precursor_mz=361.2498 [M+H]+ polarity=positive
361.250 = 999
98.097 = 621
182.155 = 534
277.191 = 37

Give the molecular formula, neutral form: C21H32N2O3. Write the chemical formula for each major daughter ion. 277.191 C16H25N2O2+; 182.155 C11H20NO+; 98.097 C6H12N+. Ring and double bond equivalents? 7. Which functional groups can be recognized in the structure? amide; aniline nitrogen; benzene ring; piperidine. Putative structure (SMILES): CC(C)CC(=O)N1CCC(CNc2ccccc2OC2CCOC2)CC1. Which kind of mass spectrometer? Bruker timsTOF Pro 2. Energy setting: 20 eV. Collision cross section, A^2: 182.1.
